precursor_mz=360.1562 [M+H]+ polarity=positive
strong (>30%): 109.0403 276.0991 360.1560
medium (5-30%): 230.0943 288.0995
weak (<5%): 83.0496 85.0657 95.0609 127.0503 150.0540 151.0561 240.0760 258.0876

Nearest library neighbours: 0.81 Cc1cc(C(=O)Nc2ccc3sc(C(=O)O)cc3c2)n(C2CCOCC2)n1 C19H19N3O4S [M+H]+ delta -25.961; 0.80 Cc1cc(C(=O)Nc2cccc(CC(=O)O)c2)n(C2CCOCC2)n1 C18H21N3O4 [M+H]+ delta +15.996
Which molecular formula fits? C18H21N3O5
What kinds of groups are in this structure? carboxylic acid, amide, benzene ring, pyrazole
Canonical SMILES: Cc1cc(C(=O)Nc2cccc(OCC(=O)O)c2)n(C2CCOCC2)n1
Instrument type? Bruker timsTOF Pro 2
Collision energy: 20 eV
CCS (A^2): 180.7
